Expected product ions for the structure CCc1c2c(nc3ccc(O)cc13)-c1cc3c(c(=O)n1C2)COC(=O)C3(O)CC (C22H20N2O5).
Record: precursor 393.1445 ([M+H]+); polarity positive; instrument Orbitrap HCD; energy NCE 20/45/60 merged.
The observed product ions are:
57.0334:10 195.0918:5 197.0708:11 211.0869:6 212.0947:31 225.1024:8 235.0871:4 249.1026:26 250.1122:5 263.1183:14 264.1260:25 265.1338:13 277.0981:6 278.1055:5 291.1137:7 292.1211:10 293.1291:20 321.1600:9 349.1544:84 393.1446:100
